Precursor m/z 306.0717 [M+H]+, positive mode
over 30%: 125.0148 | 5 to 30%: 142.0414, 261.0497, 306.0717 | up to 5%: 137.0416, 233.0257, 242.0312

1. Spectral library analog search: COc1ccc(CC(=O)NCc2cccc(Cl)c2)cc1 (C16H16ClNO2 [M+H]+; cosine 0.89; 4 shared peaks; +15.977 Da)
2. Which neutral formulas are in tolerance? C16H16ClNOS (+1.0 ppm), C22H8FN (+1.1 ppm), C8H12ClN7O4 (+1.6 ppm), C13H17ClFNO2S (-2.7 ppm), C8H20ClN3O3S2 (+3.2 ppm); 28 CHNOPSFCl formulas within 5 ppm
3. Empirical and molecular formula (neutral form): C16H16ClNOS
4. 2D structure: Cc1ccc(SCC(=O)NCc2ccc(Cl)cc2)cc1
5. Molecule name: N-(4-chlorobenzyl)-2-[(4-methylphenyl)sulfanyl]acetamide
6. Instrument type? Orbitrap ID-X
7. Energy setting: 15% (normalized)
